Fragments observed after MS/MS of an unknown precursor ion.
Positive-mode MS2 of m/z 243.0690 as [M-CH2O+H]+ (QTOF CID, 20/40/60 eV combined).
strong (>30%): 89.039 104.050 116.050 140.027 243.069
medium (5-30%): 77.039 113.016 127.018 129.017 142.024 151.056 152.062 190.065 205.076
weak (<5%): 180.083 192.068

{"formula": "C15H13ClN2O", "smiles": "N#Cc1cccc(CNc2cc(CO)ccc2Cl)c1"}
